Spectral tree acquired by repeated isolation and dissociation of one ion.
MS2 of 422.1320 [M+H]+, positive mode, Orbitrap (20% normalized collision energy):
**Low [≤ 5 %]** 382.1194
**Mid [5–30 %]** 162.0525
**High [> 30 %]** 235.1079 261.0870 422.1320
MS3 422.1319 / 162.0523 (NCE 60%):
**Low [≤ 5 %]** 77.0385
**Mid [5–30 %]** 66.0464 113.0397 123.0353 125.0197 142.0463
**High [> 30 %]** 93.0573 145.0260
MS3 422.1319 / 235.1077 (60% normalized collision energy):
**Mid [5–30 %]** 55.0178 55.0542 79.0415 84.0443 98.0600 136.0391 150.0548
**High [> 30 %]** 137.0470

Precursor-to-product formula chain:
C20H19F3N3O4+, minus C13H12N2O4 gives C7H7F3N+
C20H19F3N3O4+, minus C8H4F3NO gives C12H15N2O3+
1. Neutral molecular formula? C20H18F3N3O4
2. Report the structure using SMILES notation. O=C(NCC1CC(=O)N(c2ccc3c(c2)OCO3)C1)Nc1cccc(C(F)(F)F)c1
